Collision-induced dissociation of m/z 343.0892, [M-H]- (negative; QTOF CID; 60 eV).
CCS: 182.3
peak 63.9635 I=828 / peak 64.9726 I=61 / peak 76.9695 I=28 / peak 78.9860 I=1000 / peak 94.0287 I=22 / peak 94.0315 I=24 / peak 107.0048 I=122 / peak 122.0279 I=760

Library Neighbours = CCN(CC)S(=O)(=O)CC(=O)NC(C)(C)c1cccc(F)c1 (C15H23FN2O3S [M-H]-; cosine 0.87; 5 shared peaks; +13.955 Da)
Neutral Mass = 344.0961
Formula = C15H21ClN2O3S
Rdbe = 6
Groups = amide; sulfonamide; benzene ring; aryl chloride
Smiles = CCN(CC)S(=O)(=O)CC(=O)NC1CC1c1cccc(Cl)c1
